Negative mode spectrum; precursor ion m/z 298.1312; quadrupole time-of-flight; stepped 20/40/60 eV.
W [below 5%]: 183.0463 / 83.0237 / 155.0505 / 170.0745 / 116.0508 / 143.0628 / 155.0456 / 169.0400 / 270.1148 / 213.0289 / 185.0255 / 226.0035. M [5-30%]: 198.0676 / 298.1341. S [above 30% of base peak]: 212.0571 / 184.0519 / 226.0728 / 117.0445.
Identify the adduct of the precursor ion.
[M-H]-
Anyone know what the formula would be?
C15H17N5O2
Which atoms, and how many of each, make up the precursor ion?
C15H16N5O2-
Chemical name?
6-(2-hydroxy-3-methylbutyl)-3-phenyl-3H,6H,7H-[1,2,3]triazolo[4,5-d]pyrimidin-7-one
Canonical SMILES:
CC(C)C(O)Cn1cnc2c(nnn2-c2ccccc2)c1=O
